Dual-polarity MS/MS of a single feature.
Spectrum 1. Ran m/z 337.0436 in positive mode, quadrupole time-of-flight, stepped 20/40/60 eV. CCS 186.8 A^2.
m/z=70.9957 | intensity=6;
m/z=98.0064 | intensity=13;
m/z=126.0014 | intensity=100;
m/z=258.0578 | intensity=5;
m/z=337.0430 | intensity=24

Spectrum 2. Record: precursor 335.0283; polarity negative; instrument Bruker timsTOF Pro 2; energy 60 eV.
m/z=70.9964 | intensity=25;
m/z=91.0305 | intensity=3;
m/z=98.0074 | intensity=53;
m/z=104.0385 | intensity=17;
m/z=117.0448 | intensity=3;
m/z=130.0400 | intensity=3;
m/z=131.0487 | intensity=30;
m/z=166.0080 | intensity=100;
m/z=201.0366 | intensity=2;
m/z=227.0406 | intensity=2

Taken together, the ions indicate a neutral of 336.0363 from 337.0436 as [M+H]+, 336.0356 from 335.0283 as [M-H]-.
formula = C13H12N4O3S2
fragments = from the [M+H]+ precursor, 258.0578 C12H10N4OS+; 126.0014 C5H4NOS+; 98.0064 C4H4NS+
smiles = c1ccc(NS(C)(=O)=O)cc1-c1noc(-c2scnc2C)n1
